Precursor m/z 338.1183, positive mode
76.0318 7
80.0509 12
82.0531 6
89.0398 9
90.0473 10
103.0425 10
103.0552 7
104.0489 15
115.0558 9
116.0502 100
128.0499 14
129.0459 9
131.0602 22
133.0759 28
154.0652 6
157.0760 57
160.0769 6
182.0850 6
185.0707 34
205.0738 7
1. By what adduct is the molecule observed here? [M+H]+
2. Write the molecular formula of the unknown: C15H19N3O4S
3. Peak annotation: 185.0707 C11H9N2O+; 157.0760 C10H9N2+; 133.0759 C8H9N2+; 131.0602 C8H7N2+; 129.0459 C8H5N2+; 90.0473 C7H6+; 89.0398 C7H5+; 76.0318 C6H4+
4. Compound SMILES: COCc1ccccc1-c1noc(CC2CNCCS2(=O)=O)n1
5. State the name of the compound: 2-({3-[2-(methoxymethyl)phenyl]-1,2,4-oxadiazol-5-yl}methyl)-1lambda6-thiomorpholine-1,1-dione
6. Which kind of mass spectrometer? Bruker timsTOF Pro 2
7. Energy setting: 60 eV
8. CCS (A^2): 169.1
